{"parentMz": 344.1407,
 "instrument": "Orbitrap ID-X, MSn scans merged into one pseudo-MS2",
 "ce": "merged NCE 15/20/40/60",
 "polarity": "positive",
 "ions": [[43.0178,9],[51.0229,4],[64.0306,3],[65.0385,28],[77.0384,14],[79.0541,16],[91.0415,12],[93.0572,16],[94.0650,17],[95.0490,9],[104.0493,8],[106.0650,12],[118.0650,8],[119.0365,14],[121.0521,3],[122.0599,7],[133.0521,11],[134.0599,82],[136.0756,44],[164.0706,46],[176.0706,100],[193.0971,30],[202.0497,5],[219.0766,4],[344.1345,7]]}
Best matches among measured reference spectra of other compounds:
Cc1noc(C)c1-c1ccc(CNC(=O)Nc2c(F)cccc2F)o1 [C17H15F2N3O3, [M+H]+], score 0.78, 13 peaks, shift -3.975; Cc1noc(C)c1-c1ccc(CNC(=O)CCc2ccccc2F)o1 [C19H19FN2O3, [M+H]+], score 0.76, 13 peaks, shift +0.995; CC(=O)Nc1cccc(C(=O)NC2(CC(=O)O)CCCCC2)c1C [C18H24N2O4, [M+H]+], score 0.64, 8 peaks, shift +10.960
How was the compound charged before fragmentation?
[M+H]+
Formula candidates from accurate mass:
C18H18FN3O3 (+0.6 ppm), C11H26N3O5PS (+1.0 ppm), C15H19F2N3O4 (-2.7 ppm), C13H22ClN7S (-3.4 ppm), C12H19FN7O2P (+3.6 ppm); 30 CHNOPSFCl formulas within 5 ppm
Best-fit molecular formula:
C18H18FN3O3
Assign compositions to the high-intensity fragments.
193.0971 C10H13N2O2+, 176.0706 C10H10NO2+, 164.0706 C9H10NO2+, 136.0756 C8H10NO+, 134.0599 C8H8NO+, 79.0541 C6H7+, 77.0384 C6H5+, 65.0385 C5H5+
Canonical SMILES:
Cc1noc(C)c1-c1ccc(CNC(=O)NCc2ccc(F)cc2)o1
